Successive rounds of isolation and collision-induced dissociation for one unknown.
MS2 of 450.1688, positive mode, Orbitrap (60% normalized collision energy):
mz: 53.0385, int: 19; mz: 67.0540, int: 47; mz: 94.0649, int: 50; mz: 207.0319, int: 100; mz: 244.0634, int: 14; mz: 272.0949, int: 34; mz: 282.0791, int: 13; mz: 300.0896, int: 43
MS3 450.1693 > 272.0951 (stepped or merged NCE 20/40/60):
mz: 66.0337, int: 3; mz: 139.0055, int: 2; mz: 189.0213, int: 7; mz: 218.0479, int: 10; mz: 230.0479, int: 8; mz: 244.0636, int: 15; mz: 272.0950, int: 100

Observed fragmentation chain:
C24H25ClN5O2+ -(C9H10N2O2)-> C15H15ClN3+
Q: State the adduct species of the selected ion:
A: [M+H]+
Q: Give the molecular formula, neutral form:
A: C24H24ClN5O2
Q: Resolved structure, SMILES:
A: CC(=O)Nc1ccc(NC(=O)C2CCCN(c3ccc(-c4ccc(Cl)cc4)nn3)C2)cc1
